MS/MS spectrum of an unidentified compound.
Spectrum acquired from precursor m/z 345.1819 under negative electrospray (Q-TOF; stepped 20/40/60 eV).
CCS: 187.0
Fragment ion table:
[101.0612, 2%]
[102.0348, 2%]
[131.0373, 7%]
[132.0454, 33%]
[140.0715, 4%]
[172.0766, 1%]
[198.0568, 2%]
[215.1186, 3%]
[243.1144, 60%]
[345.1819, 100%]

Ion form [M-H]-; neutral M computed as 345.1819 + 1.0073 = 346.1892.
Neutral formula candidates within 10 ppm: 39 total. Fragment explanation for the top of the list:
C19H26N2O4 -0.2 ppm, 100%
C12H23FN8O3 +4.2 ppm, 99%
C17H23FN6O -7.4 ppm, 100%
C15H22N8O2 +7.5 ppm, 100%
C12H26ClF3N6 +9.3 ppm, 96%
The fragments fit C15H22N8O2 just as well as C19H26N2O4, but the true formula is C19H26N2O4 (-0.2 ppm, RDBE 8).
What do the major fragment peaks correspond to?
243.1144 C14H15N2O2-, loss of C5H10O2
140.0715 C7H10NO2-, loss of C12H15NO2
132.0454 C8H6NO-, loss of C11H19NO3
131.0373 C8H5NO-, loss of C11H20NO3
On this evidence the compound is N-(2-methyl-6-oxopiperidin-3-yl)-2-[(oxan-4-yloxy)methyl]benzamide (C19H26N2O4), SMILES CC1NC(=O)CCC1NC(=O)c1ccccc1COC1CCOCC1.
